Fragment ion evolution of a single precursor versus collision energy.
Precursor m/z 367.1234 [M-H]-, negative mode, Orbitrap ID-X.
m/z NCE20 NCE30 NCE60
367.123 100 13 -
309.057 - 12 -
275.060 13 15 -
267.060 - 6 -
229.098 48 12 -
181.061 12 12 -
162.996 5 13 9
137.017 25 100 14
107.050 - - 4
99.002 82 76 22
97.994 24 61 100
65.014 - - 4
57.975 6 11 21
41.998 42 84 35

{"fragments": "309.057 C16H11N3O2S-, 275.060 C12H11N4O2S-, 229.098 C13H13N2O2-, 162.996 C7H3N2OS-, 137.017 C6H5N2S-, 41.998 CNO-", "formula": "C19H20N4O2S", "smiles": "O=C1NCCCN(C(=O)Cc2csc3nccn23)C1Cc1ccccc1"}
